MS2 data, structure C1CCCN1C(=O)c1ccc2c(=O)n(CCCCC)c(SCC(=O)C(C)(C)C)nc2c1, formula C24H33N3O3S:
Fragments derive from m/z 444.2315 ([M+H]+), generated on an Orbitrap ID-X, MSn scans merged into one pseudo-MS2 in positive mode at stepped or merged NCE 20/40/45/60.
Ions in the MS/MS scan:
LARGE (above 30% of base peak): [259.0536 [C13H11N2O2S+]; 276.0802 [C13H14N3O2S+]; 290.0959 [C14H16N3O2S+]; 444.2308 [C24H34N3O3S+]]
MEDIUM (5-30%): [57.0698 [C4H9+]; 134.0057; 162.0007; 173.0345; 191.0273; 219.0223; 244.1081 [C13H14N3O2+]; 374.1531 [C19H24N3O3S+]]
